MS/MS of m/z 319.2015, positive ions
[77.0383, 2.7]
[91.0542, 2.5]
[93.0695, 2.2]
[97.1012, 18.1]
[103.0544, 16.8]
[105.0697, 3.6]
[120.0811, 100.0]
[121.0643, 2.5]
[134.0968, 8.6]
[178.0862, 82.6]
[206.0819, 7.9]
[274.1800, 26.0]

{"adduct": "[M+H]+", "candidate_formulas": "C18H26N2O3 (-0.4 ppm), C8H24F2N8O3 (+0.9 ppm), C12H27N6O2P (+2.9 ppm), C13H26F4N2O2 (+3.7 ppm), C18H26F4 (-8.9 ppm); 17 CHNOPSFCl formulas within 10 ppm", "formula": "C18H26N2O3", "fragments": "274.1800 C17H24NO2+, 206.0819 C11H12NO3+, 178.0862 C10H12NO2+, 134.0968 C9H12N+, 120.0811 C8H10N+, 105.0697 C8H9+, 103.0544 C8H7+, 97.1012 C7H13+", "neutral_losses": "CH3NO (formamide (or NH3 + CO)) to 274.1800", "smiles": "CC1CCCC(OCC(=O)NC(Cc2ccccc2)C(N)=O)C1", "instrument": "Bruker timsTOF Pro 2", "collision_energy": "stepped 20/40/60 eV", "ccs": "179.7"}
